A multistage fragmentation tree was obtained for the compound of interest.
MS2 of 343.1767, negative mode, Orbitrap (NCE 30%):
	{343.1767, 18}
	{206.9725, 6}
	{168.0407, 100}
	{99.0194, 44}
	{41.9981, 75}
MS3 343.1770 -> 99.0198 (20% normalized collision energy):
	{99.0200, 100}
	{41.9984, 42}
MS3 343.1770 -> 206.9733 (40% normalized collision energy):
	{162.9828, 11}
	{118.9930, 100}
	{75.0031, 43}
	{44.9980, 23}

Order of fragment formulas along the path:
C18H23N4O3- -(C15H20N2O)-> C3H3N2O2-
1. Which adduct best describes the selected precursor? [M-H]-
2. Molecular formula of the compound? C18H24N4O3
3. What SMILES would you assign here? O=C1NCC(=O)N1CCNC(=O)N1CCC(Cc2ccccc2)CC1
4. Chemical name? 4-benzyl-N-[2-(2,5-dioxoimidazolidin-1-yl)ethyl]piperidine-1-carboxamide
